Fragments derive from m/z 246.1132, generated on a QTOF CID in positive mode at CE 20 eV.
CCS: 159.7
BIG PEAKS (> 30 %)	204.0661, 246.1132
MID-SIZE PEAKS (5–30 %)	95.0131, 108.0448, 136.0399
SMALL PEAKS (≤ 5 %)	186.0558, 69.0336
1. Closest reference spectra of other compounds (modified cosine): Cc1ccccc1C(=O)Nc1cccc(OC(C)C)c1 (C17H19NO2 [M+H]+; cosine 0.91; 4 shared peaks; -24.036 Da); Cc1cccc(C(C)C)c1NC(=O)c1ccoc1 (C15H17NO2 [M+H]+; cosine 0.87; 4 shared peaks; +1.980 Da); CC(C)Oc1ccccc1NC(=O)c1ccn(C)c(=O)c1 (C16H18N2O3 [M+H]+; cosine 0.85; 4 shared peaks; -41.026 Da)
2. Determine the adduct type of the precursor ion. [M+H]+
3. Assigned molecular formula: C14H15NO3
4. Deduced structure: CC(C)Oc1ccc(NC(=O)c2ccoc2)cc1
5. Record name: N-[4-(propan-2-yloxy)phenyl]furan-3-carboxamide
